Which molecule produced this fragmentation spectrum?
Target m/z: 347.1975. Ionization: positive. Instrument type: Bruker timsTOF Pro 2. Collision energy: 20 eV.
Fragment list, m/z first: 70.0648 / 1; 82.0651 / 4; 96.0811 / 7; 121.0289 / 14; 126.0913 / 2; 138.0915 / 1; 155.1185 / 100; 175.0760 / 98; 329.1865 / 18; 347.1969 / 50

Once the [M+H]+ adduct is accounted for, M = 347.1975 - 1.0073 = 346.1902 Da.
Candidates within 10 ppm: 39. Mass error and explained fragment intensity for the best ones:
C19H26N2O4 +2.8 ppm, 99%
C14H27ClN6O2 +5.3 ppm, 53%
C13H27N6O3P +5.8 ppm, 59%
C12H23FN8O3 +7.2 ppm, 59%
The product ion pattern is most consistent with C19H26N2O4 (mass error +2.8 ppm, RDBE 8).
Breaking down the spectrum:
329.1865 C19H25N2O3+, loss of water (H2O)
175.0760 C11H11O2+, loss of C8H16N2O2
155.1185 C8H15N2O+, loss of C11H12O3
121.0289 C7H5O2+, loss of C12H22N2O2
96.0811 C6H10N+, loss of C13H17NO4
Which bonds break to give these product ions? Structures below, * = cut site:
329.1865 *C1(CC(=O)NC)CCCN(C(=O)c2ccc(OC3CCC3)cc2)C1
175.0760 *C(=O)c1ccc(OC2CCC2)cc1
155.1185 *N1CCCC(*)(CC(=O)NC)C1
121.0289 *Oc1ccc(C(*)=O)cc1
The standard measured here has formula C19H26N2O4 and structure CNC(=O)CC1(O)CCCN(C(=O)c2ccc(OC3CCC3)cc2)C1.
